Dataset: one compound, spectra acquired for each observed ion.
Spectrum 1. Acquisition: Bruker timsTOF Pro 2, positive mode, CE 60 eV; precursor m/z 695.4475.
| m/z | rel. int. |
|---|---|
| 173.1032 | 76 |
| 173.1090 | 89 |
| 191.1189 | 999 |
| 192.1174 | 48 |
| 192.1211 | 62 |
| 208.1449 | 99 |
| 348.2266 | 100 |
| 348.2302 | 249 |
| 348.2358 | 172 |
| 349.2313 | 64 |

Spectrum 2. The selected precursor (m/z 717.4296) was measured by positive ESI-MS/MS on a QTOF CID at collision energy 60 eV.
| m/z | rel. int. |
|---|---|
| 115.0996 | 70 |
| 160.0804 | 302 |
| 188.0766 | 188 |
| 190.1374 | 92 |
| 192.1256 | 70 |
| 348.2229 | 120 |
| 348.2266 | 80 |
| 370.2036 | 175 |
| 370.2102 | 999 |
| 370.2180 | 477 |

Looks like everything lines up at 347.2201 from 695.4475 as [2M+H]+; 347.2202 from 717.4296 as [2M+Na]+ neutral.
Composition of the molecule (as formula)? C19H29N3O3. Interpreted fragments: from the [2M+H]+ precursor, 348.2266 C19H30N3O3+; 208.1449 C11H18N3O+; 191.1189 C11H15N2O+; 173.1090 C11H13N2+. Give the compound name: 3-cyclohexyl-N-{2,6-dioxaspiro[4.5]decan-9-yl}-1-methyl-1H-pyrazole-4-carboxamide. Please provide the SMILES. Cn1cc(C(=O)NC2CCOC3(CCOC3)C2)c(C2CCCCC2)n1.
